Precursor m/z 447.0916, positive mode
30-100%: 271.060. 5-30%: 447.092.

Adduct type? [M+H]+
So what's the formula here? C21H18O11
Note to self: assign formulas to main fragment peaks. 271.060 C15H11O5+
What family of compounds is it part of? Phenylpropanoids and polyketides > Flavonoids > Flavonoid glycosides
NP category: Shikimates and Phenylpropanoids; Flavonoids
Functional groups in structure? carboxylic acid, phenol, alcohol, glycoside, benzene ring
Write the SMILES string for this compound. O=C(O)C1OC(Oc2cc(O)c3c(=O)cc(-c4ccc(O)cc4)oc3c2)C(O)C(O)C1O
Q: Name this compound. apigenin-7-O-glucuronide
Isolated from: Tanacetum parthenium, Scutellaria baicalensis and 61 more
Which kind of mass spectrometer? Orbitrap ID-X
CE: 20% (normalized)
